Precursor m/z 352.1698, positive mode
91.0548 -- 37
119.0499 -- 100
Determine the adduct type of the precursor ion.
[M+H]+
Formula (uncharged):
C17H25N3O3S
Assigned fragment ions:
119.0499 C8H7O+; 91.0548 C7H7+
Translate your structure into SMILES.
Cc1cccc(C(=O)N2CCN(S(=O)(=O)N3CCCCC3)CC2)c1
Instrument:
Bruker timsTOF Pro 2
Which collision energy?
40 eV
CCS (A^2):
183.4
